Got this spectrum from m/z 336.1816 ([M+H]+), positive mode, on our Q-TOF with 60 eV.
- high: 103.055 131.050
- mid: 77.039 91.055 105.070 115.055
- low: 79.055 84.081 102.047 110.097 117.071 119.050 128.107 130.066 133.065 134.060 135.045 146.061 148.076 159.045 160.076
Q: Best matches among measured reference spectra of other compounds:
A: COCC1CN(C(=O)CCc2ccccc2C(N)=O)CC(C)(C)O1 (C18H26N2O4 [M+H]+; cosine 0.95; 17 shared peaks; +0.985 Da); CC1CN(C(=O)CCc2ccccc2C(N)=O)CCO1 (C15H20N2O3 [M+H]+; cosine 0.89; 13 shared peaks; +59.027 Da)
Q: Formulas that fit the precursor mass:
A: C16H30FNOS2 (-2.9 ppm), C18H25NO5 (+3.1 ppm), C9H24F3N7OS (+8.4 ppm); 26 CHNOPSFCl formulas within 10 ppm
Q: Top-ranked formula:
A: C18H25NO5
Q: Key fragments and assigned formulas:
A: 131.050 C9H7O+; 115.055 C9H7+; 103.055 C8H7+; 91.055 C7H7+; 77.039 C6H5+
Q: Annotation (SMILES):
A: COCC1CN(C(=O)CCc2ccccc2C(=O)O)CC(C)(C)O1
